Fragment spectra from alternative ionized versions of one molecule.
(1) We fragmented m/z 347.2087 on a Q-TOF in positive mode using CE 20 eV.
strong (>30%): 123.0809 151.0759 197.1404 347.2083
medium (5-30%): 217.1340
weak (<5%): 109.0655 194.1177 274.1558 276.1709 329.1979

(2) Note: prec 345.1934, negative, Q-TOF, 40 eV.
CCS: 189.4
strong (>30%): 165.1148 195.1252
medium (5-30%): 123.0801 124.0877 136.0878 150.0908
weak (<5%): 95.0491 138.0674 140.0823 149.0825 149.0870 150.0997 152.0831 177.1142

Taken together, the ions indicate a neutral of 346.2014 from 347.2087 as [M+H]+; 346.2007 from 345.1934 as [M-H]-.
Formula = C18H26N4O3
Fragments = from the [M-H]- precursor, 195.1252 C9H15N4O-, 165.1148 C8H13N4-, 150.0908 C9H12NO-, 136.0878 C7H10N3-, 124.0877 C6H10N3-
Smiles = CCCc1n[nH]c(C2CN(C(=O)C(C)c3cc(C)oc3C)CCO2)n1
